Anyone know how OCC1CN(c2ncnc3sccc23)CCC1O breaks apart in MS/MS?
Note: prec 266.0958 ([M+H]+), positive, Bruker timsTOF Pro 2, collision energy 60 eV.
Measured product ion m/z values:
**+++, > 30 %** 135.0018, 137.0176, 164.0283
**++, 5–30 %** 110.0066, 124.0098, 136.0101, 151.0331, 152.0289, 178.0442
**+, ≤ 5 %** 108.9990, 190.0443, 218.0752
